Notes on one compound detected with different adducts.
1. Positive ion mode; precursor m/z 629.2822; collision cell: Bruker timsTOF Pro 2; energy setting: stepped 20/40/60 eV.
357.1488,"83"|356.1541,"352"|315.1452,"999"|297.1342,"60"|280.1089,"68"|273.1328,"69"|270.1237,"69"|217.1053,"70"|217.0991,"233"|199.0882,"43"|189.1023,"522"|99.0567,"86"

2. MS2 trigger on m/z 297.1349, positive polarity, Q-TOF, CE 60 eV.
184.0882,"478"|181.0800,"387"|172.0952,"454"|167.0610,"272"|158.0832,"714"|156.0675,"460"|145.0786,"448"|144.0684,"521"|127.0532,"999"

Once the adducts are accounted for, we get 314.1375 from 629.2822 as [2M+H]+; 314.1382 from 297.1349 as [M+H-H2O]+.
Neutral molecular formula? C16H18N4O3
Major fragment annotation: from the [2M+H]+ precursor, 315.1452 C16H19N4O3+, 280.1089 C16H14N3O2+, 270.1237 C15H16N3O2+, 189.1023 C11H13N2O+, 99.0567 C4H7N2O+
Suggested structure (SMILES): Cc1cc(NC(=O)C(C)Nc2ccc3c(c2)NC(=O)CC3)no1
